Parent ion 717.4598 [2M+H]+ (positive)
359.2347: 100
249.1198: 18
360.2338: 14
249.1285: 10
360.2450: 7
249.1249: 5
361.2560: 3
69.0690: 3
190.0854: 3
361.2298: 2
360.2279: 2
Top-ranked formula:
C21H30N2O3
PRECURSOR_FORMULA:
C42H61N4O6+
Which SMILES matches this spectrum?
C1CCCCCCC1N(C)C(=O)COc1ccc(N2CCCC2=O)cc1
MS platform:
Bruker timsTOF Pro 2
CE:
40 eV
Collision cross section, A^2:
267.7
